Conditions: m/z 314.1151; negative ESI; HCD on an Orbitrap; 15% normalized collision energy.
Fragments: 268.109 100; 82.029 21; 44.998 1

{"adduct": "[M+HCOO]-", "neutral_mass": "269.1164", "formula": "C15H15N3O2", "fragments": "268.109 C15H14N3O2-, 82.029 C4H4NO-", "smiles": "c1(CNC(=O)c2cc3cc(C)ccc3[nH]2)cc(C)on1"}
